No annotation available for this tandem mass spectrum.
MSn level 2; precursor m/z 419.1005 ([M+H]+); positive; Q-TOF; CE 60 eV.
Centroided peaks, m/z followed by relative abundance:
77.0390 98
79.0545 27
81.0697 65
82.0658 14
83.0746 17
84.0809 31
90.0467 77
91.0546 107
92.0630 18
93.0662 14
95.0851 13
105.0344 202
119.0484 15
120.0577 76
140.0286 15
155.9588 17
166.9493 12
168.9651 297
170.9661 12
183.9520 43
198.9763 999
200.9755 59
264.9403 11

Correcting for [M+H]+, the parent compound comes out at 419.1005 - 1.0073 = 418.0932 Da.
The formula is C17H27BrN2O3S (+1.5 ppm, RDBE 5).
Consistent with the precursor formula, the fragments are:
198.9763 C8H8BrO+, loss of C9H20N2O2S
168.9651 C7H6Br+, loss of C10H22N2O3S
120.0577 C8H8O+, loss of C9H20BrN2O2S
91.0546 C7H7+, loss of C10H21BrN2O3S
90.0467 C7H6+, loss of C10H22BrN2O3S
81.0697 C6H9+, loss of C11H19BrN2O3S
77.0390 C6H5+, loss of C11H23BrN2O3S; phenyl
Matched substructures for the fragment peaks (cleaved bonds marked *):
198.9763 *c1cc(OC)c(Br)cc1C
168.9651 *c1cc(*)c(Br)cc1C
120.0577 *c1cc(OC)c(*)cc1C
Everything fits 4-bromo-5-methoxy-2-methyl-N-(2,2,6,6-tetramethylpiperidin-4-yl)benzene-1-sulfonamide, C17H27BrN2O3S, SMILES C1C(NS(=O)(=O)c2cc(OC)c(Br)cc2C)CC(C)(C)NC1(C)C.
